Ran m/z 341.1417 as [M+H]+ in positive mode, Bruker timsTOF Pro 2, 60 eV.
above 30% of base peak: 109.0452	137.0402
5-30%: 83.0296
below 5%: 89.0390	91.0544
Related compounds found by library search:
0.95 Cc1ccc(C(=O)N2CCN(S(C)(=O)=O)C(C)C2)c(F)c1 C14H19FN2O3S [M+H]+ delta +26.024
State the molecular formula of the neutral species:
C18H17FN4O2
Fragment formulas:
137.0402 C8H6FO+; 109.0452 C7H6F+
Are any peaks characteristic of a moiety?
109.0452 = fluorobenzyl
Which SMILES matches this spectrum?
Cc1ccc(C(=O)Nc2cccc(OCCn3cncn3)c2)cc1F
